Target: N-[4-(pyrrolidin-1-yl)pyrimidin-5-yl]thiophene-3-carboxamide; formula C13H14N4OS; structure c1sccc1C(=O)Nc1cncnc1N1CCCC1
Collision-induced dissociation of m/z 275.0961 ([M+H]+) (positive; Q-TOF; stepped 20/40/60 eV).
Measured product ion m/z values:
strong (>30%): 275.0972
medium (5-30%): 109.0640 110.9905 135.0671 136.0747 165.1143 191.0934 204.0234
weak (<5%): 82.9960 121.0515 122.0067 149.0465 177.0125
